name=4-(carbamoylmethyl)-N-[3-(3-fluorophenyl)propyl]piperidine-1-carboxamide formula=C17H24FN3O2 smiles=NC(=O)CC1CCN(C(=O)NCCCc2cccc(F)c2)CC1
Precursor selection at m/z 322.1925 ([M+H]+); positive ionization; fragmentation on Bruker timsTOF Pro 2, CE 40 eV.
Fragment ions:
126.092 100
82.065 91
152.071 25
109.065 21
81.070 21
84.081 19
83.049 15
124.076 14
169.097 13
143.118 10
79.054 7
83.086 7
109.045 5
95.049 4
123.045 3
105.034 3
80.050 2
CCS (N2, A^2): 170.2
